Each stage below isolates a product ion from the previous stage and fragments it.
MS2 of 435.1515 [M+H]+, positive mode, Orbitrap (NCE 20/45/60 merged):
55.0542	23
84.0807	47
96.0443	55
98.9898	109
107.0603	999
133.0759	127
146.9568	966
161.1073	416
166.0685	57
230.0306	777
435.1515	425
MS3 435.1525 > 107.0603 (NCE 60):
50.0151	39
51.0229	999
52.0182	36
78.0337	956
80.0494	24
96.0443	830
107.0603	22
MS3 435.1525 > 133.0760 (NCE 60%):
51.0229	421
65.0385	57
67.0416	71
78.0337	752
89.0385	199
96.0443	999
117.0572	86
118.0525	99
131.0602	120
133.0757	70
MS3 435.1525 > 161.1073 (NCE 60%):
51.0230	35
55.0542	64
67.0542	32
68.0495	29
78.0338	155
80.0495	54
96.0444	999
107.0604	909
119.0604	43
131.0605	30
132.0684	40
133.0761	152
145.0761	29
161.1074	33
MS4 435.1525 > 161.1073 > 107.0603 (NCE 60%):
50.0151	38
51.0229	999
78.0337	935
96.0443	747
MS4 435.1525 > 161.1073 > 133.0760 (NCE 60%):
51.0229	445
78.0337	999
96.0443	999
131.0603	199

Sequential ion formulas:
C20H27N4O3S2+ -(C14H20N2O3S2)-> C6H7N2+
C20H27N4O3S2+ -(C12H18N2O3S2)-> C8H9N2+
C20H27N4O3S2+ -(C10H14N2O3S2)-> C10H13N2+ -(C4H6)-> C6H7N2+
C20H27N4O3S2+ -(C10H14N2O3S2)-> C10H13N2+ -(C2H4)-> C8H9N2+
Q: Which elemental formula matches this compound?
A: C20H26N4O3S2
Q: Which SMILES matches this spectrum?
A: O=C(NC1CCN(c2ccccn2)CC1)C1CCCCN1S(=O)(=O)c1cccs1
